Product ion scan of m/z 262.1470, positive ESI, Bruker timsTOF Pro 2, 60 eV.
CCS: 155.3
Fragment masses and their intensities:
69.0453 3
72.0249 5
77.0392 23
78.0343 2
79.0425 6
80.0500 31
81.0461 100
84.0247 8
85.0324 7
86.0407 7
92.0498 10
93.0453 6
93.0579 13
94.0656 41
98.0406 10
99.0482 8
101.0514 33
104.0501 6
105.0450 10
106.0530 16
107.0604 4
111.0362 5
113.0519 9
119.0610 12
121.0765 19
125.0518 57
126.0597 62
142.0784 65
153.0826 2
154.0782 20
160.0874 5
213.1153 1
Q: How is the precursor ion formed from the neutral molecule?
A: [M+H]+
Q: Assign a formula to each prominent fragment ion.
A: 142.0784 C6H9FN3+; 126.0597 C6H7FN2+; 125.0518 C6H6FN2+; 94.0656 C6H8N+; 81.0461 C4H5N2+
Q: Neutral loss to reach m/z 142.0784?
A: C7H8N2
Q: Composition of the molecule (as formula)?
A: C13H16FN5
Q: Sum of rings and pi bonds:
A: 8
Q: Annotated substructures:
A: pyrrolidine; pyrazole; pyrimidine; aryl fluoride
Q: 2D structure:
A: C1CCC(c2ccn[nH]2)N1c1nc(C)nc(C)c1F
